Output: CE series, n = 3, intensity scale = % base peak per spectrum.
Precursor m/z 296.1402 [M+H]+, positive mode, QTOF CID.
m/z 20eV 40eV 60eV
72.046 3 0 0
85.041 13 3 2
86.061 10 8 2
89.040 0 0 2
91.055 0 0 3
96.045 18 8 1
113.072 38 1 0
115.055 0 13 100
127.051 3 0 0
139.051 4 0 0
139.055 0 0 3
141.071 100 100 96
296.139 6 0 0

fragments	141.071 C11H9+; 113.072 C5H9N2O+; 96.045 C5H6NO+
formula	C17H17N3O2
smiles	Cc1noc(C)c1NC(=O)NCc1ccc2ccccc2c1
